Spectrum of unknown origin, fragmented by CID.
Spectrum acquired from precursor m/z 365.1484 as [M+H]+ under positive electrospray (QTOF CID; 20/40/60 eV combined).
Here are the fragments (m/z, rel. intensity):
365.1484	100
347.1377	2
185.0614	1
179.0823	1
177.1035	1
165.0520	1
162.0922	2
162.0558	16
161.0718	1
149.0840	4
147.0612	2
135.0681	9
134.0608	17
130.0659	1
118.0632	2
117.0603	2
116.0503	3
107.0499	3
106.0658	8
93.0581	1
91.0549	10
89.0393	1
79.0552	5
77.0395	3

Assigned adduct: [M+H]+. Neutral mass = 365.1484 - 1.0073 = 364.1411 Da.
Accurate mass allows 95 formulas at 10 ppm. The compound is C19H19F3N2O2 (+3.5 ppm, 10 rings plus double bonds).
Annotated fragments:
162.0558 C9H8NO2+, loss of C10H12F3N
135.0681 C8H9NO+, loss of C11H11F3NO
Fragment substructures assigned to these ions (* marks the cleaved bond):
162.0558 *C(=O)c1cc(C2CC2)[nH]c(=O)c1
135.0681 *c1cc(C2CC2)[nH]c(=O)c1
Here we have 6-cyclopropyl-2-oxo-N-(1,1,1-trifluoro-4-phenylbutan-2-yl)-1,2-dihydropyridine-4-carboxamide, C19H19F3N2O2, whose SMILES is c1cccc(CCC(NC(=O)c2cc(C3CC3)[nH]c(=O)c2)C(F)(F)F)c1.
